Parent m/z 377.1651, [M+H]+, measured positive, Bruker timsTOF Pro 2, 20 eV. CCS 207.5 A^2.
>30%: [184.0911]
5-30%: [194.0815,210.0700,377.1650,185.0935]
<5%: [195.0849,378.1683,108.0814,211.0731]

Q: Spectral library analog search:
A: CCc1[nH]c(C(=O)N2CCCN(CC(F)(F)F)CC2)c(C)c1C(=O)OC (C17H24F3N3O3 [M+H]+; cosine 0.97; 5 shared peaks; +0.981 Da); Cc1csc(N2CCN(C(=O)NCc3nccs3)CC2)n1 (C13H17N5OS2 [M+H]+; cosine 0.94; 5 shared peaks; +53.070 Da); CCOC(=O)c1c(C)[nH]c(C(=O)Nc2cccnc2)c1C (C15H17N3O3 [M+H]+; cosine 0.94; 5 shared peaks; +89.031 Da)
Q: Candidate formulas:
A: C13H27F3N4OS2 (0.0 ppm), C26H20N2O (+0.7 ppm), C18H24N4O3S (+2.4 ppm), C18H27ClF2N2S (+7.1 ppm), C17H23F3N2O4 (-8.4 ppm); 98 CHNOPSFCl formulas within 10 ppm
Q: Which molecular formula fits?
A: C18H24N4O3S
Q: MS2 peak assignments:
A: 210.0700 C9H12N3OS+, 194.0815 C10H12NO3+, 184.0911 C8H14N3S+
Q: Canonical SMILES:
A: CCc1[nH]c(C(=O)Nc2ncc(C3CCNCC3)s2)c(C)c1C(=O)OC
